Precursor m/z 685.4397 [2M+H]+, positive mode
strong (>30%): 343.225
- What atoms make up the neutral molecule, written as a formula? C18H26N6O
- Annotated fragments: 343.225 C18H27N6O+
- MS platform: Bruker timsTOF Pro 2
- Collision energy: 20 eV
- Collision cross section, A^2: 260.9
